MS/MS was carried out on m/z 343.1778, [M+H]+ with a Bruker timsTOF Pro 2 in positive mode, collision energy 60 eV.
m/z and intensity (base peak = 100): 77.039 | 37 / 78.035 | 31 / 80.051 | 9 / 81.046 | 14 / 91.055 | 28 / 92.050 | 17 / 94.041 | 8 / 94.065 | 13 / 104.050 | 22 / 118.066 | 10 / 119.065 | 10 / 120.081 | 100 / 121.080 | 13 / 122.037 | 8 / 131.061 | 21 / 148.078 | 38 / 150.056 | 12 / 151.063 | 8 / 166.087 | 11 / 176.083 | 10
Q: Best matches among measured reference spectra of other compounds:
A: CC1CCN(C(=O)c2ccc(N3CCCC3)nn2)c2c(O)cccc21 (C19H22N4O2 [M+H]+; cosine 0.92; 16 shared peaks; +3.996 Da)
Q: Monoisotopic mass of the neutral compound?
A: 342.1692
Q: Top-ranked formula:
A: C18H22N4O3
Q: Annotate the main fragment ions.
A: 148.078 C9H10NO+; 120.081 C8H10N+; 104.050 C7H6N+; 91.055 C7H7+; 77.039 C6H5+
Q: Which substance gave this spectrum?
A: N-(3,4-dimethoxyphenyl)-N-methyl-6-(pyrrolidin-1-yl)pyridazine-3-carboxamide
Q: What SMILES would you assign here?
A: COc1ccc(N(C)C(=O)c2ccc(N3CCCC3)nn2)cc1OC
